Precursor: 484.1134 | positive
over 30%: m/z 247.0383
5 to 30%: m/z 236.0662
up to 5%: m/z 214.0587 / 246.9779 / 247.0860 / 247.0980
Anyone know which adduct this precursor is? [M+H]+. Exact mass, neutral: 483.1064. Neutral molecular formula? C24H19F2N3O4S. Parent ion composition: C24H20F2N3O4S+. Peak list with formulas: 247.0383 C14H9F2S+, 214.0587 C14H8F2+. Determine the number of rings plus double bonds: 16. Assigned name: Baloxavir. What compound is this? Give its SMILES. O=C1c2c(O)c(=O)ccn2N(C2c3ccccc3SCc3c2ccc(F)c3F)C2COCCN12. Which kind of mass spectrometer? Orbitrap ID-X. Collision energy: NCE 30%.
